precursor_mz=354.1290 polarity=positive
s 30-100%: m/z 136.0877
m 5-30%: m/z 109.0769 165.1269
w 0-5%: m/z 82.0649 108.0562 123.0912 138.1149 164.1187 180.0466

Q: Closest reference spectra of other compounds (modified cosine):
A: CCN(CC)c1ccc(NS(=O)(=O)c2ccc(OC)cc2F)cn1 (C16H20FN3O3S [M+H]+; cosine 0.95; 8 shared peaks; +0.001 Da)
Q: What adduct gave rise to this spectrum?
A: [M+H]+
Q: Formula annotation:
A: C16H20FN3O3S
Q: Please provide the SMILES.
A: n1cc(NS(=O)(=O)c2ccc(F)c(OC)c2)ccc1N(CC)CC
Q: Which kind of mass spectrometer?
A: Bruker timsTOF Pro 2
Q: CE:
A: 40 eV
Q: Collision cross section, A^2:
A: 186.4
